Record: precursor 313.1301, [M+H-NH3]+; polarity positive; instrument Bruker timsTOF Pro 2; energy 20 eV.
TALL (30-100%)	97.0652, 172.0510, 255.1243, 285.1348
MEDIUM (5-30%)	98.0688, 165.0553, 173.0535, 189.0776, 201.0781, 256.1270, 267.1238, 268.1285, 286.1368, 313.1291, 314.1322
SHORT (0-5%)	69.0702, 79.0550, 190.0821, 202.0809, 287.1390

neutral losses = CO (carbon monoxide) to 285.1348
formula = C16H19N5O3
smiles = NC(=O)C1(CNC(=O)c2cnn(-c3ccccc3)n2)CCOCC1
